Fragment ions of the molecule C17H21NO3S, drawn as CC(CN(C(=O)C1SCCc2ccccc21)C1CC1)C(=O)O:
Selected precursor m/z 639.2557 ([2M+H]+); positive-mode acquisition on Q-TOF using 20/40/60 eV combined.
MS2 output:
320.132|100 <C17H22NO3S+>
302.120|8 <C17H20NO2S+>
149.042|59 <C9H9S+>
144.103|14 <C7H14NO2+>
126.090|3 <C7H12NO+>
CCS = 227.4
